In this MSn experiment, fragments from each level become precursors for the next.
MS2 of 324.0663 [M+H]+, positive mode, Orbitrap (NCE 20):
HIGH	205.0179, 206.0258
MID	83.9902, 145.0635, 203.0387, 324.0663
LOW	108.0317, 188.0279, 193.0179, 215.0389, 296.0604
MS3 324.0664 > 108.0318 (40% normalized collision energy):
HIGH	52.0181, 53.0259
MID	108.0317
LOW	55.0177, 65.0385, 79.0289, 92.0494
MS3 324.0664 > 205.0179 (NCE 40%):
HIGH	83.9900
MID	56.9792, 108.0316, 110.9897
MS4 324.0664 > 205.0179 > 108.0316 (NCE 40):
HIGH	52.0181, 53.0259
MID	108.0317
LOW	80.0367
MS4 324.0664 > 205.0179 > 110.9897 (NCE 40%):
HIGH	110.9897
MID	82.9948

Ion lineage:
C14H10N7OS+ -(C6H5N3)-> C8H5N4OS+
{"formula": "C14H9N7OS", "smiles": "c1coc(-c2nn3c(Cn4nnc5ccccc54)nnc3s2)c1"}
